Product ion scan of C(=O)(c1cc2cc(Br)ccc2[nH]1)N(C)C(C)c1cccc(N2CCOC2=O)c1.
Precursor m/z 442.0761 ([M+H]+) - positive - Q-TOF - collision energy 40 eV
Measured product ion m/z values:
105.0705  2 [C8H9+]
117.0585  15 [C8H7N+]
118.0656  18 [C8H8N+]
130.0659  3 [C9H8N+]
131.0738  8 [C9H9N+]
144.0814  2 [C10H10N+]
146.0972  19 [C10H12N+]
172.0765  3 [C11H10NO+]
190.0870  100 [C11H12NO2+]
195.9766  14 [C8H7BrN+]
221.9556  6 [C9H5BrNO+]
252.9971  3 [C10H10BrN2O+]
CCS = 196.4
